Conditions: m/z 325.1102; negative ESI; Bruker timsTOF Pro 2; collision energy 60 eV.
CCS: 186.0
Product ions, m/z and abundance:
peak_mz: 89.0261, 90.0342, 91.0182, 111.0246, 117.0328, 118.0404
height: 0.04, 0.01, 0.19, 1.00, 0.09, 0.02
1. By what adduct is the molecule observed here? [M-H]-
2. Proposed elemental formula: C17H15FN4O2
3. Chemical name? 7-[3-(3-fluorophenoxy)pyrrolidine-1-carbonyl]-1H-1,2,3-benzotriazole
4. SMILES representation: C(=O)(c1cccc2nn[nH]c12)N1CCC(Oc2cccc(F)c2)C1
